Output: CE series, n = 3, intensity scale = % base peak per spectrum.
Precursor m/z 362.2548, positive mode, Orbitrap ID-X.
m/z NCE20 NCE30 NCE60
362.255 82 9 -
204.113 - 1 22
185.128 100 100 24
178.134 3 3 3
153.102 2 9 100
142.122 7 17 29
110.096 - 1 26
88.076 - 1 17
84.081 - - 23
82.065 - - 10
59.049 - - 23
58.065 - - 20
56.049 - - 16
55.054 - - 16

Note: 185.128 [C9H17N2O2+] is the top peak at low CE, replaced by 153.102 [C8H13N2O+] once the energy is high.
1. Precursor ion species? [M+H]+
2. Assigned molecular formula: C19H31N5O2
3. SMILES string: COCCN1CCC(NC(=O)N2CCc3cnc(C(C)C)nc3C2)CC1
